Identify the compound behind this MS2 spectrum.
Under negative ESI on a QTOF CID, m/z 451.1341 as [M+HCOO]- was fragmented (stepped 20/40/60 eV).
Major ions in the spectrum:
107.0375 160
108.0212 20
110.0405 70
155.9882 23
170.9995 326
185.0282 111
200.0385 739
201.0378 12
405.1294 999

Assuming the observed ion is [M+HCOO]-, M is 451.1341 - 44.9982 = 406.1359 Da.
Elemental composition C20H23FN2O4S (-0.9 ppm, RDBE 10), picked from 176 formulas within 10 ppm.
Assigned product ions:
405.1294 C20H22FN2O4S-, loss of formic acid from the adduct (CH2O2)
200.0385 C8H10NO3S-, loss of C13H14FNO3
185.0282 C8H9O3S-, loss of C13H15FN2O3
170.9995 C6H5NO3S-, loss of C15H19FNO3
110.0405 C6H5FN-, loss of C15H19NO6S
107.0375 C6H5NO-, loss of C15H19FNO5S
Substructures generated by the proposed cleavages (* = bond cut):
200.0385 *N(*)S(=O)(=O)c1ccc(OCC)cc1
185.0282 *S(=O)(=O)c1ccc(OCC)cc1
110.0405 *Nc1ccc(F)cc1
Identified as CCOc1ccc(S(=O)(=O)N2CCC(C(=O)Nc3ccc(F)cc3)CC2)cc1 (molecular formula C20H23FN2O4S).
